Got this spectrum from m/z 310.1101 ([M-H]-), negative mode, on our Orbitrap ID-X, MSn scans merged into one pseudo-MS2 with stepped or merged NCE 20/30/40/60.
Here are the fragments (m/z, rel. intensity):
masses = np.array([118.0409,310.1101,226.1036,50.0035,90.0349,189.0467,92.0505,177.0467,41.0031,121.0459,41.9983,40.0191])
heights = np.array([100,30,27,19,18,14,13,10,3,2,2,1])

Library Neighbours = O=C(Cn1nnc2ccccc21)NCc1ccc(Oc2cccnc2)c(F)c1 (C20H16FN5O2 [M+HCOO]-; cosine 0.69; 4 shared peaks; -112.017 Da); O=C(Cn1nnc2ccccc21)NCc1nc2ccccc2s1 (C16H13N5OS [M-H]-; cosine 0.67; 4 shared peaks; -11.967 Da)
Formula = C16H14FN5O
Fragments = 177.0467 C9H6FN2O-, 118.0409 C6H4N3-
Groups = amide; benzene ring; aryl fluoride
Smiles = CC(=NNC(=O)Cn1nc2ccccc2n1)c1ccc(F)cc1
